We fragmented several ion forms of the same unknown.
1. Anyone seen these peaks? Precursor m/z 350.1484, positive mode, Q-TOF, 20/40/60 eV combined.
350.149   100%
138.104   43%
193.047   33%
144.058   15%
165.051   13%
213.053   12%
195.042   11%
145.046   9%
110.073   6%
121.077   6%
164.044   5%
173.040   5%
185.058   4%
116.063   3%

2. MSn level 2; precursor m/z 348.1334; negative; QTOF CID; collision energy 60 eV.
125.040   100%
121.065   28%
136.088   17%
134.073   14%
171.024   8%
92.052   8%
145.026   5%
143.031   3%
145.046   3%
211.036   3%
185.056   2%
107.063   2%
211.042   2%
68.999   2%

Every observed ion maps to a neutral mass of 349.1411 from 350.1484 as [M+H]+; 349.1407 from 348.1334 as [M-H]-.
Give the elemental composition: C18H18F3N3O. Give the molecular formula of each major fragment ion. from the [M+H]+ precursor, 213.053 C11H8F3O+, 195.042 C11H6F3+, 193.047 C11H7F2O+, 173.040 C11H6FO+, 165.051 C10H7F2+. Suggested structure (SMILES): Cn1nc2c(c1NC(=O)C1CC1c1ccccc1C(F)(F)F)CCC2.
